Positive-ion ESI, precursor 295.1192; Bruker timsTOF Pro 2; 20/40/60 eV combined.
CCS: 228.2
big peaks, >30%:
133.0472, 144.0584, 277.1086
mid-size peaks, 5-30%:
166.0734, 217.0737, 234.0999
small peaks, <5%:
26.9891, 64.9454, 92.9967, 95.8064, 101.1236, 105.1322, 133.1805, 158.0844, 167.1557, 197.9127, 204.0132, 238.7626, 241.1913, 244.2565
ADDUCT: [M+H]+
FORMULA: C16H14N4O2
SMILES: O=C(Nc1cccc(CO)c1)c1cccc(-c2ncn[nH]2)c1
